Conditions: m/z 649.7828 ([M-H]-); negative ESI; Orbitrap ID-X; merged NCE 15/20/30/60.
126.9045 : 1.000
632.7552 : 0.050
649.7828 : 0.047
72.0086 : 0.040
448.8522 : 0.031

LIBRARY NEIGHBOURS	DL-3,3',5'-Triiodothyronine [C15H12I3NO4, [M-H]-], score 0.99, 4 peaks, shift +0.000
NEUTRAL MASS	650.7901
FORMULA	C15H12I3NO4
DIAGNOSTIC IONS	126.9045 = iodide
CLASS	Organic acids and derivatives > Carboxylic acids and derivatives > Amino acids, peptides, and analogues
NP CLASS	Amino acids and Peptides > Small peptides > Aminoacids
GROUPS	carboxylic acid, phenol, primary amine, benzene ring
NAME	liothyronine
SMILES	c1cc(O)c(I)cc1Oc1c(I)cc(CC(N)C(=O)O)cc1I
MAIN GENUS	Homo
